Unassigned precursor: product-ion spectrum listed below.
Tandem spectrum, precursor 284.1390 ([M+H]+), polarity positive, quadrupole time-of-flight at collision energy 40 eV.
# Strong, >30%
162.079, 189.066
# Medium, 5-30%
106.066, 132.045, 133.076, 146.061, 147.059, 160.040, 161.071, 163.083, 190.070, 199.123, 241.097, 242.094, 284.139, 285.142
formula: C16H17N3O2
smiles: C1CCC(C#N)(C(=O)Nc2cccc3c2CN(C)C3=O)C1
